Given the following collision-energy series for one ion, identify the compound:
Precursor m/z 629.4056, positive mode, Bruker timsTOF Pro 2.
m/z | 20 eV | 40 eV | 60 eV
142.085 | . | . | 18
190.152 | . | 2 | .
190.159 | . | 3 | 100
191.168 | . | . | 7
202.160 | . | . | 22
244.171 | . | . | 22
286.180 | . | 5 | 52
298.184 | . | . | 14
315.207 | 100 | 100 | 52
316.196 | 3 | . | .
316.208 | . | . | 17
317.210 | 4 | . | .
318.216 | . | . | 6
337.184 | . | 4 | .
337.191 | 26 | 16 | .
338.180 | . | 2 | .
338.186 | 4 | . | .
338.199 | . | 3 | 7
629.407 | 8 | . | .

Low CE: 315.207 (C19H27N2O2+) most intense. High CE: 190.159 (C13H20N+) most intense.
ADDUCT	[2M+H]+
FRAGMENTS	315.207 C19H27N2O2+; 286.180 C18H24NO2+; 244.171 C16H22NO+; 202.160 C14H20N+; 190.159 C13H20N+; 142.085 C7H12NO2+
FORMULA	C19H26N2O2
SMILES	Cc1ccc(CC2CCCN(C(=O)C3CCC(=O)NC3)C2)cc1
